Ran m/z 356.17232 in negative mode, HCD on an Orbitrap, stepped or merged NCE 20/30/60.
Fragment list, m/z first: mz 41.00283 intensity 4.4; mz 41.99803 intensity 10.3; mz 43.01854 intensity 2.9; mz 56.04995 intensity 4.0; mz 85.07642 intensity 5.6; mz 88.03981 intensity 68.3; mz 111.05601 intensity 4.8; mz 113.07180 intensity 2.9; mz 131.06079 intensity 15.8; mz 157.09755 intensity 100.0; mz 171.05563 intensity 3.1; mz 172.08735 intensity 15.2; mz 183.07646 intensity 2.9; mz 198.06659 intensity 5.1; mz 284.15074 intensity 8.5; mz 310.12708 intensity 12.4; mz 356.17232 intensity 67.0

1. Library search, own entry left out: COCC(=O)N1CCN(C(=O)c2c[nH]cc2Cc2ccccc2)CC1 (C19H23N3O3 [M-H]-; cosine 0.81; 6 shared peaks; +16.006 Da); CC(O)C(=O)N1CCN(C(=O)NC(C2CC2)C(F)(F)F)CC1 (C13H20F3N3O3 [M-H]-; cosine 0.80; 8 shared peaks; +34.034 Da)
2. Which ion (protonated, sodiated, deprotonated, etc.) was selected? [M-H]-
3. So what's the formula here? C18H23N5O3
4. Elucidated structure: Cc1ccn(-c2ccccc2NC(=O)N2CCN(C(=O)C(C)O)CC2)n1
